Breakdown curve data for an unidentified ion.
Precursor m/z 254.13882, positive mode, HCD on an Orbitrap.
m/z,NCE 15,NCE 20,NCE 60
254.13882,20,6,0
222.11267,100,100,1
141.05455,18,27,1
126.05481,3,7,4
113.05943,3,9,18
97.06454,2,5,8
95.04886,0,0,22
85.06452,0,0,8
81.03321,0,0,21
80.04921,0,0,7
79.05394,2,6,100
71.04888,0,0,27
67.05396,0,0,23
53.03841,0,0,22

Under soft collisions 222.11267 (C12H16NO3+) leads; under hard collisions 79.05394 (C6H7+) leads.
- Ion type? [M+H]+
- Which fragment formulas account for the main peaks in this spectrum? 222.11267 C12H16NO3+, 141.05455 C7H9O3+, 113.05943 C6H9O2+, 95.04886 C6H7O+, 81.03321 C5H5O+, 79.05394 C6H7+, 71.04888 C4H7O+, 67.05396 C5H7+
- Give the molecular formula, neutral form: C13H19NO4
- Compound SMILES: N(C(=O)C1CCC1C(=O)OC)C1CC2CCC1O2
